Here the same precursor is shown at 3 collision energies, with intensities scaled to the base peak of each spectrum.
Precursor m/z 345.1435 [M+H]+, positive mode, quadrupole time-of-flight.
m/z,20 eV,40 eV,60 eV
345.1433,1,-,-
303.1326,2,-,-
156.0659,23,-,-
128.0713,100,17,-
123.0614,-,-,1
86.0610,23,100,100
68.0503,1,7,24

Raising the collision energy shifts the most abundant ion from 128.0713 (C6H10NO2+) to 86.0610 (C4H8NO+).
Fragments	156.0659 C7H10NO3+; 128.0713 C6H10NO2+; 86.0610 C4H8NO+; 68.0503 C4H6N+
Formula	C16H19F3N2O3
Smiles	CC(=O)N1CC(O)CC1C(=O)NC(c1cccc(C)c1)C(F)(F)F
Name	(2R,4R)-1-acetyl-4-hydroxy-N-[2,2,2-trifluoro-1-(3-methylphenyl)ethyl]pyrrolidine-2-carboxamide
